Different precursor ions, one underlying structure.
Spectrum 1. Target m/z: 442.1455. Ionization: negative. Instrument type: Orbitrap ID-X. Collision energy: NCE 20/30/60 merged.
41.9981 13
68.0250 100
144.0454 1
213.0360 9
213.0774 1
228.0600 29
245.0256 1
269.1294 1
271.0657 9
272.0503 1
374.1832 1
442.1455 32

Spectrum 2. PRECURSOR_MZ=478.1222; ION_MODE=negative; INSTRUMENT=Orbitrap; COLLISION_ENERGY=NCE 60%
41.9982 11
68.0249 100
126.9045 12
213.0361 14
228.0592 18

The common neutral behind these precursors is 443.1528 from 442.1455 as [M-H]-; 443.1528 from 478.1222 as [M+Cl]-.
1. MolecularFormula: C23H21N7OS
2. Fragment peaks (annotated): from the [M+Cl]- precursor, 68.0249 C2H2N3-, 41.9982 CNO-
3. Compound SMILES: Cc1nn(C)c2nc(-c3cccs3)cc(C(=O)NCc3ccccc3Cn3cncn3)c12
